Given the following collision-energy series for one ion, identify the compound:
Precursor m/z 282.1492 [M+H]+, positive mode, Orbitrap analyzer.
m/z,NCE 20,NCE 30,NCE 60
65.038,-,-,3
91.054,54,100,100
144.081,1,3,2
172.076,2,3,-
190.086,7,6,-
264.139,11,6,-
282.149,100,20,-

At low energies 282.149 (C18H20NO2+) dominates the spectrum; 91.054 (C7H7+) does so at high energies.
Question: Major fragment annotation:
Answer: 264.139 C18H18NO+, 91.054 C7H7+
Question: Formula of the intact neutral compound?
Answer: C18H19NO2
Question: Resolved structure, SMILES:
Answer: O=C(O)C1CN(Cc2ccccc2)CC1c1ccccc1
